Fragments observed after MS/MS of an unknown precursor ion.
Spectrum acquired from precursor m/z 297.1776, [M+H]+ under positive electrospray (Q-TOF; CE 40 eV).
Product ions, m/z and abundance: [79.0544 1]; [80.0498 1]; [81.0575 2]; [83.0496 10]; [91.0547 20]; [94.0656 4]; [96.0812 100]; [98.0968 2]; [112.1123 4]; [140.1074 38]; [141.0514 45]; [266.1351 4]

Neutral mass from [M+H]+: 297.1776 - 1.0073 = 296.1703 Da.
For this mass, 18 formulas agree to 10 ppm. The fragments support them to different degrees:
C16H22F2N2O +1.0 ppm, 100%
C11H20N8O2 -2.0 ppm, 79%
C13H23F3N2O2 -2.8 ppm, 68%
In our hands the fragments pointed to C16H22F2N2O: +1.0 ppm, RDBE 6.
Proposed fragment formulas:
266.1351 C15H18F2NO+, loss of methylamine (CH5N)
141.0514 C8H7F2+, loss of C8H16N2O
140.1074 C8H14NO+, loss of C8H9F2N
112.1123 C7H14N+, loss of C9H9F2NO
96.0812 C6H10N+, loss of C10H13F2NO
94.0656 C6H8N+, loss of C10H15F2NO
91.0547 C7H7+, loss of C9H16F2N2O; benzyl/tropylium
83.0496 C5H7O+, loss of C11H16F2N2
Candidate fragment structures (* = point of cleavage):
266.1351 *CCC(CC*)CC(=O)NC(c1ccccc1)C(F)F
141.0514 *C(c1ccccc1)C(F)F
140.1074 *C(=O)CC1CCN(C)CC1
112.1123 *CC1CCN(C)CC1
Identified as N-(2,2-difluoro-1-phenylethyl)-2-(1-methylpiperidin-4-yl)acetamide (C16H22F2N2O); SMILES: CN1CCC(CC(=O)NC(c2ccccc2)C(F)F)CC1
